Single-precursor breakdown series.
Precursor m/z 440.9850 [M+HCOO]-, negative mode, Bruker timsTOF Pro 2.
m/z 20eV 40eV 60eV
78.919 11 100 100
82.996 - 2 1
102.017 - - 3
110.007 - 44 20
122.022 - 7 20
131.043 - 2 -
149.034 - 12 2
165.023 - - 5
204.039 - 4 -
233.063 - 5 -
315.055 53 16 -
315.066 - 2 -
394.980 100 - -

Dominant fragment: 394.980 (C12H11BrF3N4OS-) at low energy, 78.919 (Br-) at high energy.
Q: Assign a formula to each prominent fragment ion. 394.980 C12H11BrF3N4OS-; 315.055 C12H10F3N4OS-; 149.034 C5H4F3N2-; 110.007 C5H4NS-; 78.919 Br-
Give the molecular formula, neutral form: C12H12BrF3N4OS
Connectivity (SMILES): Cn1ncc(C(F)(F)F)c1CNC(=O)NCc1ccc(Br)s1
What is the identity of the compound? 1-[(5-bromothiophen-2-yl)methyl]-3-{[1-methyl-4-(trifluoromethyl)-1H-pyrazol-5-yl]methyl}urea
